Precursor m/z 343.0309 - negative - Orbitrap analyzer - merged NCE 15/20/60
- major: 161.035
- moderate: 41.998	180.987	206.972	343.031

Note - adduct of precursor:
[M-H]-
From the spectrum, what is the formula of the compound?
C17H13ClN2O2S
Structurally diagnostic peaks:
41.998 = cyanate
From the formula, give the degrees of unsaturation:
12
SMILES:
Cc1ccc2c(Cl)c(C(=O)Nc3ccc(C(N)=O)cc3)sc2c1
